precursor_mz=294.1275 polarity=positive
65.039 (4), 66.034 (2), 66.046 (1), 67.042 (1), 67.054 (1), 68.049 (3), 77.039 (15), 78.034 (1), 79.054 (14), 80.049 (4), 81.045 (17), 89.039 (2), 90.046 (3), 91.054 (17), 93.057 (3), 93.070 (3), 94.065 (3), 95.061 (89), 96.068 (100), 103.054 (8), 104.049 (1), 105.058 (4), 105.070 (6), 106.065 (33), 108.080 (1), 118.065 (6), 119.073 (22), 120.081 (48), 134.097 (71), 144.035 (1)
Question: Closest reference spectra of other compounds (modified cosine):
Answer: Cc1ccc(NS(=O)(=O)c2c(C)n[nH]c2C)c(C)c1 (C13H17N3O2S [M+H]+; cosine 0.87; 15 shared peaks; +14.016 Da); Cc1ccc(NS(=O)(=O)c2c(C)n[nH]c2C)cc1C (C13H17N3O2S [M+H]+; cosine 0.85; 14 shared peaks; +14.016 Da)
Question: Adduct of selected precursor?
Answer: [M+H]+
Question: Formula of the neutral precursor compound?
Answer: C14H19N3O2S
Question: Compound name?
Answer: N-(3-ethylphenyl)-N,3,5-trimethyl-1H-pyrazole-4-sulfonamide
Question: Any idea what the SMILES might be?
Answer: c1(C)[nH]nc(C)c1S(=O)(=O)N(C)c1cccc(CC)c1
Question: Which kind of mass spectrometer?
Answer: Bruker timsTOF Pro 2
Question: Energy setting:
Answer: 60 eV
Question: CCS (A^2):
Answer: 168.1
